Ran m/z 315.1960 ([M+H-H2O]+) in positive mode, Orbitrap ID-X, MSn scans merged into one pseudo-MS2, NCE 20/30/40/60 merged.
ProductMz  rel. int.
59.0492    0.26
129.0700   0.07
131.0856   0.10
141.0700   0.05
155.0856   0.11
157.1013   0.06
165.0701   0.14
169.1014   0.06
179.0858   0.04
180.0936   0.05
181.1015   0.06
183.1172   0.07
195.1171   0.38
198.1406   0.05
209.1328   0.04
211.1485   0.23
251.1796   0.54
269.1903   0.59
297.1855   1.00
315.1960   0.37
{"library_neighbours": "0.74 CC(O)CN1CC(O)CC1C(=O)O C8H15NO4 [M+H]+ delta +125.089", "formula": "C20H28O4", "fragments": "297.1855 C20H25O2+, 269.1903 C19H25O+, 251.1796 C19H23+"}
